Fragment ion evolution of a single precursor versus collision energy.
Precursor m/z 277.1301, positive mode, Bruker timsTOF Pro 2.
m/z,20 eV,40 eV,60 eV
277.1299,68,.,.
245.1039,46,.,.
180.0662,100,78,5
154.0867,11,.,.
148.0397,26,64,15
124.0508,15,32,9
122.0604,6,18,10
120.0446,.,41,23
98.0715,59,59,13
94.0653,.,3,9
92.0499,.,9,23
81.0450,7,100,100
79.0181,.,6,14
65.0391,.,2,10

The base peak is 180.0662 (C9H10NO3+) when the collision energy is low and 81.0450 (C4H5N2+) when it is high.
adduct: [M+H]+
fragments: 245.1039 C12H13N4O2+; 180.0662 C9H10NO3+; 154.0867 C8H12NO2+; 148.0397 C8H6NO2+; 124.0508 C5H6N3O+; 122.0604 C7H8NO+; 120.0446 C7H6NO+; 98.0715 C4H8N3+
formula: C13H16N4O3
name: methyl 2,4-dimethyl-5-[(3-methyl-1H-pyrazol-4-yl)carbamoyl]-1H-pyrrole-3-carboxylate
smiles: [nH]1c(C)c(C(=O)OC)c(C)c1C(=O)Nc1c[nH]nc1C
